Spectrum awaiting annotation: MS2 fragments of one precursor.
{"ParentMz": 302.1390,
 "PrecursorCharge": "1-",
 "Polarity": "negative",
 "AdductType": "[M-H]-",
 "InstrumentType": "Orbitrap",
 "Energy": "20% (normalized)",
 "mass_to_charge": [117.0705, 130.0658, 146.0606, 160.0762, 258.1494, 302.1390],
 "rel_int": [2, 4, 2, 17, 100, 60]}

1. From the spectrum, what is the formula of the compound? C17H21NO4
2. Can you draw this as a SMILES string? O=C1OC(C(=O)NCC2(O)CCCCC2)Cc2ccccc21
